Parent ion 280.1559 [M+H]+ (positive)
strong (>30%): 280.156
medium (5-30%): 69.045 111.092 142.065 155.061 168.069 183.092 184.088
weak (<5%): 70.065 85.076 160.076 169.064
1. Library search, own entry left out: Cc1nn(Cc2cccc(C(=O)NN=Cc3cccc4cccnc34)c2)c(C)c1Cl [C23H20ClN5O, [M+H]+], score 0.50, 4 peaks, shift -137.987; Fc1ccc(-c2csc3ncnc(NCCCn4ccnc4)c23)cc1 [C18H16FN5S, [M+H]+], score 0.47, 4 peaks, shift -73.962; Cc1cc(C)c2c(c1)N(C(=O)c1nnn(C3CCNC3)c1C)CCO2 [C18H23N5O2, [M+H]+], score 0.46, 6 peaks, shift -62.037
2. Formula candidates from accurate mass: C16H17N5 (+0.8 ppm), C8H18F5N5 (+1.4 ppm), C12H22FNO5 (+1.5 ppm); 6 CHNOPSFCl formulas within 5 ppm
3. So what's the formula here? C16H17N5
4. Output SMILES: Cn1c(-c2cccc3cccnc23)nnc1N1CCCC1
5. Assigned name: 8-[4-methyl-5-(pyrrolidin-1-yl)-4H-1,2,4-triazol-3-yl]quinoline
6. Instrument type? Orbitrap ID-X
7. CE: stepped or merged NCE 20/60
